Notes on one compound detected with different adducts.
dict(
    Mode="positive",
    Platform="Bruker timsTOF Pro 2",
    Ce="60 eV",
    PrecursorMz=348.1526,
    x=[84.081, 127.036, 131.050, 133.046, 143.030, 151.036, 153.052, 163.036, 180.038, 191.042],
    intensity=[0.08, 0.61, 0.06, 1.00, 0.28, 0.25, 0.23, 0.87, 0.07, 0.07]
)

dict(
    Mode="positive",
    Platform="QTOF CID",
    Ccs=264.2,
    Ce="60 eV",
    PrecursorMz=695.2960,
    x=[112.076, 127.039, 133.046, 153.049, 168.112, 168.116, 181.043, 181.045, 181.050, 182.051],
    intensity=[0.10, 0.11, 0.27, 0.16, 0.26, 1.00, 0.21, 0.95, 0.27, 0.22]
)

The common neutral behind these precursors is 347.1453 from 348.1526 as [M+H]+, 347.1444 from 695.2960 as [2M+H]+.
Molecular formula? C18H19F2N3O2. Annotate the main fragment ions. from the [M+H]+ precursor, 163.036 C10H5F2+, 153.052 C9H7F2+, 151.036 C9H5F2+, 127.036 C7H5F2+, 84.081 C5H10N+. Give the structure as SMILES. Cc1noc(C2CCN(C(=O)C3CC3c3cccc(F)c3F)CC2)n1.
